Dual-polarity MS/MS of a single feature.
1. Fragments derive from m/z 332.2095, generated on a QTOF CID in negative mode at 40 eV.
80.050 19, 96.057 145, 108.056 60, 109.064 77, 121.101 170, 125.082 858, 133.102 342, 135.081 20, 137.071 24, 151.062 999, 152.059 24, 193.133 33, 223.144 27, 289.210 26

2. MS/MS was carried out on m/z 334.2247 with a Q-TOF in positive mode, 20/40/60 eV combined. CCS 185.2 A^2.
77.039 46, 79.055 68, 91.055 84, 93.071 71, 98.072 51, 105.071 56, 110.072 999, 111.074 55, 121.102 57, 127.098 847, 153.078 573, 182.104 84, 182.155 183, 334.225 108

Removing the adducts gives 333.2168 from 332.2095 as [M-H]-, 333.2174 from 334.2247 as [M+H]+.
Formula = C17H27N5O2
Fragments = from the [M+H]+ precursor, 182.155 C11H20NO+, 153.078 C6H9N4O+, 127.098 C5H11N4+, 110.072 C5H8N3+, 91.055 C7H7+
Smiles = CCc1nc(CNC(=O)N2CC3(CCC3)C2C2CCOCC2)n[nH]1
